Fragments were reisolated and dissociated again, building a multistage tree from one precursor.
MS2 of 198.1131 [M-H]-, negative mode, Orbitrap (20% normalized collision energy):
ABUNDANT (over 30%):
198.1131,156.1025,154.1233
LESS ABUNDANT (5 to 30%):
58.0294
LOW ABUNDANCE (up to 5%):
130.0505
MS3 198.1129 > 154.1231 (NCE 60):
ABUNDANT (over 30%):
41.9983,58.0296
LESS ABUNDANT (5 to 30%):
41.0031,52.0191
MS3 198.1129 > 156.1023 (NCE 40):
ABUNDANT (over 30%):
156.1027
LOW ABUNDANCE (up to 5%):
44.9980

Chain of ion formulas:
C10H16NO3- -(CO2)-> C9H16NO-
C10H16NO3- -(C2H2O)-> C8H14NO2-
FORMULA: C10H17NO3
CLASS: Carboxylic acids and derivatives
SMILES: C(=O)(O)C1(NC(C)=O)CCC(C)CC1
NAME: 1-acetamido-4-methylcyclohexane-1-carboxylic acid
